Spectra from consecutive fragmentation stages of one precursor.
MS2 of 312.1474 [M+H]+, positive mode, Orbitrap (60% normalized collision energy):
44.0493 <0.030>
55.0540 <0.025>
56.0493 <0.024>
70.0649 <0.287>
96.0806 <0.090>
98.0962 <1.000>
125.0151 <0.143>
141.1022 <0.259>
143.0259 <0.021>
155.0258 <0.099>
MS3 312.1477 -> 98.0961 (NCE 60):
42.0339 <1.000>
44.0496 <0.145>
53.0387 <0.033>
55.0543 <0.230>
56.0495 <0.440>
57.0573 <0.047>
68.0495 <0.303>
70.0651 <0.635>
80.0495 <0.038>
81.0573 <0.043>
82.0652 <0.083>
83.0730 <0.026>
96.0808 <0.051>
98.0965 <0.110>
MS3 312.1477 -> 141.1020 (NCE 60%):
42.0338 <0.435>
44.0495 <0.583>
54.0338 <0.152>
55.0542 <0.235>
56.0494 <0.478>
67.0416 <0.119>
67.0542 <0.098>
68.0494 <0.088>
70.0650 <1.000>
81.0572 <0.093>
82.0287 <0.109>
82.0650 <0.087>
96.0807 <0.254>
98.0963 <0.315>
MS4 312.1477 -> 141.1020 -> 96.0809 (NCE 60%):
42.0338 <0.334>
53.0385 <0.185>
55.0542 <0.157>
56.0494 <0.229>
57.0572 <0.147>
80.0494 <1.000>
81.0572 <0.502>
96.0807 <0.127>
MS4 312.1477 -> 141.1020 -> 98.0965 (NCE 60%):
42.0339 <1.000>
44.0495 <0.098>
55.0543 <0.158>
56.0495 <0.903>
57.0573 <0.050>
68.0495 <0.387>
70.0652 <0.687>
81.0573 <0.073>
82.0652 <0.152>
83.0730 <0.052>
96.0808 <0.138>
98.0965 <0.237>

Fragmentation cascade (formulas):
C15H23ClN3O2+ -(C9H11ClN2O2)-> C6H12N+
C15H23ClN3O2+ -(C8H10ClNO)-> C7H13N2O+ -(CH3NO)-> C6H10N+
C15H23ClN3O2+ -(C8H10ClNO)-> C7H13N2O+ -(CHNO)-> C6H12N+
Question: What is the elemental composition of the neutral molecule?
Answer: C15H22ClN3O2
Question: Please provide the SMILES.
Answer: c1cc(CNC(=O)NCC2CCCN2C)c(OC)cc1Cl
